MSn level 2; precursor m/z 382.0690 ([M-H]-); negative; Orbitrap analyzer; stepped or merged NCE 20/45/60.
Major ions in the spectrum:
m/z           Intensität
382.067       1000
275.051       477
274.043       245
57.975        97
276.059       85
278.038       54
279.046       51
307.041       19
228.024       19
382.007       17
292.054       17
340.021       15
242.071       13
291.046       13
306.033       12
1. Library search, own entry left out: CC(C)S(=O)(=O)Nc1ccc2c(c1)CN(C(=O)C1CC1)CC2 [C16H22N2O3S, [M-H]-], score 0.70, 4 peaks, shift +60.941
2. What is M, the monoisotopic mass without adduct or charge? 383.0762
3. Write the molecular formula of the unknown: C19H17N3O2S2
4. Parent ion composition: C19H16N3O2S2-
5. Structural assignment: CC(C)S(=O)(=O)c1ccc2nccc(Nc3ccc4scnc4c3)c2c1
